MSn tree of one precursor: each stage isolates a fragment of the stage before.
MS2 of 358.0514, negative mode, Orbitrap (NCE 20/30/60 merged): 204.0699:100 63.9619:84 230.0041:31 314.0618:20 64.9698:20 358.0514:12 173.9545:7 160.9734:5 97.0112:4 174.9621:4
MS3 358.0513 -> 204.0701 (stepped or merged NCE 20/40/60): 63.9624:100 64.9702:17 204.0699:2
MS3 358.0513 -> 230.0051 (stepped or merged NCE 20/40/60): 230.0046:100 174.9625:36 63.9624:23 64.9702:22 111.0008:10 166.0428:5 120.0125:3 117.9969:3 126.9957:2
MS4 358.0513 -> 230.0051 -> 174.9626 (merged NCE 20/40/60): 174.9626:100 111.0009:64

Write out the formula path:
C15H17ClNO5S- -(C7H3ClO2)-> C8H14NO3S-
C15H17ClNO5S- -(C6H8O3)-> C9H9ClNO2S- -(C3H5N)-> C6H4ClO2S-
adduct: [M-H]-
formula: C15H18ClNO5S
smiles: O=S(=O)(c1cc(Cl)cc(C(=O)O)c1)N(CC1CCOC1)C1CC1
name: 3-chloro-5-{cyclopropyl[(oxolan-3-yl)methyl]sulfamoyl}benzoic acid
